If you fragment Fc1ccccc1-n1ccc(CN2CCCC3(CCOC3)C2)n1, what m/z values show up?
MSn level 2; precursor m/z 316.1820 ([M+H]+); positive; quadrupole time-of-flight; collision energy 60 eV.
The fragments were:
[74.016,4] | [75.024,7] | [77.040,3] | [95.030,34] C6H4F+ | [101.039,14] | [102.035,7] | [107.030,8] | [108.038,7] | [121.046,6] | [122.041,40]
[128.050,34] | [134.041,31] | [135.048,100] | [148.057,50] | [155.061,10] C10H7N2+ | [173.052,5] C10H6FN2+ | [174.059,9] C10H7FN2+ | [175.067,83] C10H8FN2+
Collision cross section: 173.4
